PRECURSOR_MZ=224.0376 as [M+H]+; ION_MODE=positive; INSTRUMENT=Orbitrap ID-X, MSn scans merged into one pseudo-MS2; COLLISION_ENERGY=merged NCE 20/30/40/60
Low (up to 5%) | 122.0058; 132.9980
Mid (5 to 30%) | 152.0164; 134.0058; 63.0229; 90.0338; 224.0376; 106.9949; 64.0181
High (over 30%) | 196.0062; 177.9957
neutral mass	223.0303
formula	C10H9NO3S
fragments	196.0062 C8H6NO3S+; 177.9957 C8H4NO2S+; 152.0164 C7H6NOS+; 134.0058 C7H4NS+; 122.0058 C6H4NS+
smiles	C(=O)(O)c1cc2c(OCC)ccnc2s1
